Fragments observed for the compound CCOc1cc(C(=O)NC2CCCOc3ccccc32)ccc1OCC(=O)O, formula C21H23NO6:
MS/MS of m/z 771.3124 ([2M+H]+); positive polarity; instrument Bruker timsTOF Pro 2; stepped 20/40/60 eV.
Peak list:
m/z 147.081 (I 72) C10H11O+ / m/z 151.076 (I 6) C9H11O2+ / m/z 223.061 (I 4) C11H11O5+ / m/z 240.087 (I 57) C11H14NO5+ / m/z 386.161 (I 100) C21H24NO6+
